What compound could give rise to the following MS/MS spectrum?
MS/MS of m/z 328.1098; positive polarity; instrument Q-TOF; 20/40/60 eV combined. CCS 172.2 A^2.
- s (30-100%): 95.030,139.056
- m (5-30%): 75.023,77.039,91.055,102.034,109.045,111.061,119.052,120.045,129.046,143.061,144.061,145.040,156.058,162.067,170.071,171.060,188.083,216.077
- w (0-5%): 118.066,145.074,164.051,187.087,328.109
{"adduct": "[M+H]+", "formula": "C17H14FN3O3", "smiles": "CC(Oc1ccc(F)cc1)C(=O)Nc1nonc1-c1ccccc1", "name": "2-(4-fluorophenoxy)-N-(4-phenyl-1,2,5-oxadiazol-3-yl)propanamide"}
